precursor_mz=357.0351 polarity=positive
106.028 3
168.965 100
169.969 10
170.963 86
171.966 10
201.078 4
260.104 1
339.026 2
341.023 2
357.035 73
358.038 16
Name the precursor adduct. [M+H]+
What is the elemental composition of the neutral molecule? C16H13BrN4O
Unsaturation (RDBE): 12
Notes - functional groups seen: amide, benzene ring, pyridine, pyrazole, aryl bromide
Please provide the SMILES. O=C(Nc1ccnn1Cc1ccccc1Br)c1cccnc1
Instrument: Bruker timsTOF Pro 2
Collision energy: 20 eV
Collision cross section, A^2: 172.1
